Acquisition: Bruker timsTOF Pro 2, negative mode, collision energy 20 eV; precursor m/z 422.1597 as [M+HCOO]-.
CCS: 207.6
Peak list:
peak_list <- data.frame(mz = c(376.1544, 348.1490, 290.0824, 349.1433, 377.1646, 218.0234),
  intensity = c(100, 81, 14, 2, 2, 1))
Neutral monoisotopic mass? 377.1619. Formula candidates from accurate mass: C18H24ClN5O2 (-0.9 ppm), C15H24F5NO4 (-2.8 ppm), C11H27N3O11 (-8.1 ppm), C14H30Cl2FN3O3 (-8.8 ppm); 88 CHNOPSFCl formulas within 10 ppm. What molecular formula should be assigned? C18H24ClN5O2. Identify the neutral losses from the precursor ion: CH2O2 (formic acid from the adduct) to 376.1544. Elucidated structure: CN(C)CC(NC(=O)c1cn(C2CCOCC2)nn1)c1ccc(Cl)cc1.
